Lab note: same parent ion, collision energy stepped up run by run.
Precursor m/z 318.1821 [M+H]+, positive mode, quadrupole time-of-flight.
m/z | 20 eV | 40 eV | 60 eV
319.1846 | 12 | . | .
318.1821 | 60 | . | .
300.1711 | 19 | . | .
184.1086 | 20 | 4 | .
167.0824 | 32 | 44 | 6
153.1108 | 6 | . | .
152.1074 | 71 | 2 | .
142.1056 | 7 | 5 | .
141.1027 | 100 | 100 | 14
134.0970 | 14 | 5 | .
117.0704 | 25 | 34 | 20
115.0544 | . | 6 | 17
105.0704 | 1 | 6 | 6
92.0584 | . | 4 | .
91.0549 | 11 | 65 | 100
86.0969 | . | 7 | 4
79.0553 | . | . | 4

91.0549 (C7H7+) becomes the base peak at high energy, while 141.1027 (C7H13N2O+) holds that role at low energy.
Question: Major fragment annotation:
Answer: 300.1711 C17H22N3O2+, 184.1086 C8H14N3O2+, 167.0824 C8H11N2O2+, 152.1074 C9H14NO+, 141.1027 C7H13N2O+, 134.0970 C9H12N+, 117.0704 C9H9+, 115.0544 C9H7+
Question: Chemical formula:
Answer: C17H23N3O3
Question: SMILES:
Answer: c1c(NC(=O)NC(CO)Cc2ccccc2)noc1C(C)(C)C
Question: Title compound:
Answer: 3-(5-tert-butyl-1,2-oxazol-3-yl)-1-(1-hydroxy-3-phenylpropan-2-yl)urea
